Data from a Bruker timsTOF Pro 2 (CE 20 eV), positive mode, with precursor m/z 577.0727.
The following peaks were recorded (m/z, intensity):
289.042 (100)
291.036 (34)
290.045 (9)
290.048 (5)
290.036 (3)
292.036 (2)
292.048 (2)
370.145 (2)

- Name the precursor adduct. [2M+H]+
- Elemental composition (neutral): C11H13ClN2O3S
